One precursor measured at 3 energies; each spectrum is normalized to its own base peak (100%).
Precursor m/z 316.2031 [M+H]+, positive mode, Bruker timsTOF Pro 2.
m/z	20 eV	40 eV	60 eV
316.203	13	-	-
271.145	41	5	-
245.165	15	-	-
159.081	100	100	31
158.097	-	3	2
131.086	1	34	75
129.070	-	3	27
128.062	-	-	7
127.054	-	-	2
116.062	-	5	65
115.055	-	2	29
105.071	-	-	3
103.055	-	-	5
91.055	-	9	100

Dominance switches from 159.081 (C11H11O+) to 91.055 (C7H7+) across the collision energy range.
Q: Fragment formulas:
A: 271.145 C16H19N2O2+; 245.165 C15H21N2O+; 159.081 C11H11O+; 131.086 C10H11+; 129.070 C10H9+; 116.062 C9H8+; 115.055 C9H7+; 91.055 C7H7+
Q: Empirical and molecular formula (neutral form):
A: C18H25N3O2
Q: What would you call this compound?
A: N-ethyl-3-(7-methyl-2,3-dihydro-1H-indene-4-amido)pyrrolidine-1-carboxamide
Q: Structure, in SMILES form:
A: CCNC(=O)N1CCC(NC(=O)c2ccc(C)c3c2CCC3)C1
